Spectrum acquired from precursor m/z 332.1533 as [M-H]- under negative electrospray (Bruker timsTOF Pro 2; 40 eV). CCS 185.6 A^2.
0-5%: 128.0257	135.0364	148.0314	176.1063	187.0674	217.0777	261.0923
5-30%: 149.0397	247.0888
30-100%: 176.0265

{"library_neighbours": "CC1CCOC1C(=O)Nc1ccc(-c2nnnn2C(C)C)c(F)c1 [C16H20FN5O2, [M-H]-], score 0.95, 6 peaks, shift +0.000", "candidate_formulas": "C18H24ClN3O (-0.6 ppm), C16H20FN5O2 (+1.4 ppm), C16H28FNOS2 (+2.8 ppm), C10H22F3N5O4 (-5.4 ppm), C17H29Cl2NO (-6.1 ppm); 35 CHNOPSFCl formulas within 10 ppm", "formula": "C16H20FN5O2", "precursor_ion": "C16H19FN5O2-", "smiles": "CC(C)n1nnnc1-c1ccc(NC(=O)C2CCCOC2)cc1F"}
